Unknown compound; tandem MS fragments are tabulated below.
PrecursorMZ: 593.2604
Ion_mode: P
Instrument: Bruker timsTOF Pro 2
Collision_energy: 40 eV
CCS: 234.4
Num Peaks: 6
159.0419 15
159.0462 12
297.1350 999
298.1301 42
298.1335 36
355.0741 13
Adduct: [2M+H]+
Neutral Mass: 296.1273
Fragments: 297.1350 C16H17N4O2+
Formula: C16H16N4O2
Rdbe: 11
Smiles: Cc1cccc2cc(C(=O)N3CCn4c(C)nnc4C3)oc12
